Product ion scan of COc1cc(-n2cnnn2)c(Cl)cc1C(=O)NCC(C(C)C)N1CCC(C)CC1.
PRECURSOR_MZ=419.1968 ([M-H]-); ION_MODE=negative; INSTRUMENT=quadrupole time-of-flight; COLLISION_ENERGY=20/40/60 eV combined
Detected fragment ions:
peak_mz | rel. int. | Ion
115.031 | 2 | C6H8Cl-
137.999 | 22 | 
165.994 | 100 | 
181.018 | 58 | 
192.981 | 4 | 
209.024 | 38 | C8H6ClN4O-
419.195 | 16 | C20H28ClN6O2-
Collision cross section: 207.7
